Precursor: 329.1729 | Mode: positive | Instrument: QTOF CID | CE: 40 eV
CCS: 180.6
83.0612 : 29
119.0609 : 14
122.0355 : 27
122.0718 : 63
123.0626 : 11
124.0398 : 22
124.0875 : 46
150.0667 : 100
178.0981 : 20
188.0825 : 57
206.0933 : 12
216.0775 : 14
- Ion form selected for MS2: [M+H]+
- Neutral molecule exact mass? 328.1648
- Which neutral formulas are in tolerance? C16H20N6O2 (+2.6 ppm), C12H25FN2O7 (+3.2 ppm), C8H25ClN10S (-5.1 ppm), C17H25FO5 (-9.1 ppm); 45 CHNOPSFCl formulas within 10 ppm
- Write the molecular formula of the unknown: C16H20N6O2
- Main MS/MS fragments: 188.0825 C10H10N3O+, 178.0981 C9H12N3O+, 150.0667 C7H8N3O+, 124.0875 C6H10N3+, 124.0398 C6H6NO2+, 122.0718 C6H8N3+, 122.0355 C5H4N3O+, 83.0612 C4H7N2+
- Report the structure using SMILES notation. CN1C(=O)CC(C(=O)N2CCCc3n[nH]cc32)C1c1nccn1C
